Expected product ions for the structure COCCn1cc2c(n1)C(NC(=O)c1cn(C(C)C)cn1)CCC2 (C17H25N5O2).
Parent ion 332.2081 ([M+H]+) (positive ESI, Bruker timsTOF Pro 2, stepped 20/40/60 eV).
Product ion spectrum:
94.0659 / 2.6 C6H8N+
95.0249 / 2.4 C4H3N2O+
121.0767 / 9.6 C7H9N2+
137.0717 / 4.6 C7H9N2O+
147.0922 / 12.3 C9H11N2+
154.0980 / 4.3 C7H12N3O+
179.1186 / 100.0 C10H15N2O+
Collision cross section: 184.2
